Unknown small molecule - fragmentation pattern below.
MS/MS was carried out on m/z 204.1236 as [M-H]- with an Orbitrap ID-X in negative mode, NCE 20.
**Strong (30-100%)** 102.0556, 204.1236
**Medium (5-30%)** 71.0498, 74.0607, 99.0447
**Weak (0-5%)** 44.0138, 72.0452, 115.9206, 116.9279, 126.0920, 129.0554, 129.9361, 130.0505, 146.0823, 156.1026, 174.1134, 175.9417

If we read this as [M-H]-, the neutral should be 204.1236 + 1.0073 = 205.1309 Da.
There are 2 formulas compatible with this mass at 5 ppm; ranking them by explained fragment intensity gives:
C9H19NO4 -2.6 ppm, 95%
C10H20FNS +4.0 ppm, 0%
Peak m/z 102.0556 is consistent with C4H8NO2-, a subformula of C9H19NO4 but not of C10H20FNS.
Formula C9H19NO4 matches the most product ion signal (-2.6 ppm, 1 rings plus double bonds).
Annotated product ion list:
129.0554 C6H9O3-, loss of C3H9NO
102.0556 C4H8NO2-, loss of C5H10O2
99.0447 C5H7O2-, loss of C4H11NO2
74.0607 C3H8NO-, loss of C6H10O3
71.0498 C4H7O-, loss of C5H11NO3
Annotation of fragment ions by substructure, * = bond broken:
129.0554 *C(=O)C(O)C(C)(C)CO
102.0556 *C(=O)NCCCO
99.0447 *C(=O)C(O)C(*)(C)C
74.0607 *NCCCO
Hence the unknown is CC(C)(CO)C(O)C(=O)NCCCO, corresponding to C9H19NO4.
What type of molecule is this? Lipids and lipid-like molecules > Fatty Acyls > Fatty amides
